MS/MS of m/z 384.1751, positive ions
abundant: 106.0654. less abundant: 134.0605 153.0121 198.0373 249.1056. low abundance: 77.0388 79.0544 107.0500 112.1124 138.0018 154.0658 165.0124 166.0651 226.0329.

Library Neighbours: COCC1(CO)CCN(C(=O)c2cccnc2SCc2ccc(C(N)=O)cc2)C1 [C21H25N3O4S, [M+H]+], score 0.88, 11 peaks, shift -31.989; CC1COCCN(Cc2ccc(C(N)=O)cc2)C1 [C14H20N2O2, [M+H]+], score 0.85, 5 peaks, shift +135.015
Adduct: [M+H]+
Formula: C21H25N3O2S
Diagnostic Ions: 77.0388 = phenyl
Smiles: NC(=O)c1ccc(CSc2ncccc2C(=O)N2CCCCCCC2)cc1
Name: 4-({[3-(azocane-1-carbonyl)pyridin-2-yl]sulfanyl}methyl)benzamide
Instrument: Bruker timsTOF Pro 2
Collision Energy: 60 eV
Ccs: 190.3
